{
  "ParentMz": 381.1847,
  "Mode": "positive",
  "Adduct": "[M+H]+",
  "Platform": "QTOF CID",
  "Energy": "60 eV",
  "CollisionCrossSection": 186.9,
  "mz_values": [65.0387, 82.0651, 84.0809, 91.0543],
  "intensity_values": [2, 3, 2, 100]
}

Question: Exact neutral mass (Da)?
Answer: 380.1770
Question: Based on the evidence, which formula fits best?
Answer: C19H28N2O4S
Question: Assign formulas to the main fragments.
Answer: 91.0543 C7H7+
Question: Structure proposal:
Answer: COC1(CC(=O)NC2CCN(S(=O)(=O)Cc3ccccc3)CC2)CCC1
